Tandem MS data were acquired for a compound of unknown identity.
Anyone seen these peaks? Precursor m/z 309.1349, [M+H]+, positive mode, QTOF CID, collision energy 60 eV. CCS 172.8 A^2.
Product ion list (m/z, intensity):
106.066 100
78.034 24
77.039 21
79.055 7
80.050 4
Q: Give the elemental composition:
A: C17H16N4O2
Q: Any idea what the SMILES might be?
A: c1cc(C(=O)OCCc2cccnc2)cc(C)c1-n1cncn1
Q: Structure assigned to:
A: 2-(pyridin-3-yl)ethyl 3-methyl-4-(1H-1,2,4-triazol-1-yl)benzoate
